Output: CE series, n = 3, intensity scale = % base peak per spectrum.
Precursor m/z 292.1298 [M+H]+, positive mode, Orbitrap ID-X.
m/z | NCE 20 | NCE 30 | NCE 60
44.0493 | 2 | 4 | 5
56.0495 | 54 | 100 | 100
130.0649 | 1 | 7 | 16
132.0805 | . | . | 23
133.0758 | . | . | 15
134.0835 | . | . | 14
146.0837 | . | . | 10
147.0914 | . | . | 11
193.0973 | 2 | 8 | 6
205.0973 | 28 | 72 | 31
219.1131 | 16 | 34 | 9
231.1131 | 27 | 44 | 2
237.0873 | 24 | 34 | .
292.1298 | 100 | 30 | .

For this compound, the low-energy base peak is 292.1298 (C14H18N3O4+) and the high-energy base peak is 56.0495 (C3H6N+).
{"fragments": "237.0873 C11H13N2O4+; 231.1131 C13H15N2O2+; 219.1131 C12H15N2O2+; 205.0973 C11H13N2O2+; 147.0914 C9H11N2+; 134.0835 C8H10N2+; 133.0758 C8H9N2+; 132.0805 C9H10N+", "formula": "C14H17N3O4", "smiles": "NCC1CN(c2ccc(N3CCOCC3=O)cc2)C(=O)O1"}
